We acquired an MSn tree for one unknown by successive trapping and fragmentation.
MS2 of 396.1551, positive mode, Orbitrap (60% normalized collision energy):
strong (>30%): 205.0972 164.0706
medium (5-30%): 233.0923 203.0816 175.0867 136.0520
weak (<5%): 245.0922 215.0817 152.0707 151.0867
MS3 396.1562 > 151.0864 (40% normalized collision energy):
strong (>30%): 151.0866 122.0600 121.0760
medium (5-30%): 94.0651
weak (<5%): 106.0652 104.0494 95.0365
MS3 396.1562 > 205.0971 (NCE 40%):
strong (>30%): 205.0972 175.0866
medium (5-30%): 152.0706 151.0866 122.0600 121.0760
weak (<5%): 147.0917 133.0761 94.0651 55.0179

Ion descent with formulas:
C21H22N3O5+ -(C13H11NO4)-> C8H11N2O+
C21H22N3O5+ -(C10H9NO3)-> C11H13N2O2+
1. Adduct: [M+H]+
2. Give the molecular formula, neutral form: C21H21N3O5
3. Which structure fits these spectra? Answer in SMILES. O=C(Nc1cnc2c(c1)COCC2)C1CC(=O)N(c2ccc3c(c2)OCCO3)C1
